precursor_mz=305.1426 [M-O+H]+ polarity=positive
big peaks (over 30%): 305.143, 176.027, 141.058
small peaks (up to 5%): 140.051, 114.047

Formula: C15H20N4O2S
Fragments: 176.027 C8H6N3S+
Name: 1-[1-(4-ethyl-1,3-thiazol-2-yl)-1H-pyrazole-4-carbonyl]azepan-4-ol
Smiles: CCc1csc(-n2cc(C(=O)N3CCCC(O)CC3)cn2)n1
Instrument: Bruker timsTOF Pro 2
Collision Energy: stepped 20/40/60 eV
Ccs: 169.2
